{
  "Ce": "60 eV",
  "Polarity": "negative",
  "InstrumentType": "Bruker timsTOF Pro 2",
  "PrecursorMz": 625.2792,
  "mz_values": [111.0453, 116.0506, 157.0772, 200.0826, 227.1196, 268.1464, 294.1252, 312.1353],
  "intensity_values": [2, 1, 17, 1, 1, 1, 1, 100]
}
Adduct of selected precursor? [2M-H]-
Which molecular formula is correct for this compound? C17H19N3O3
Output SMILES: Cc1nn(-c2ccccc2)cc1C(=O)NC1CCC(C(=O)O)C1
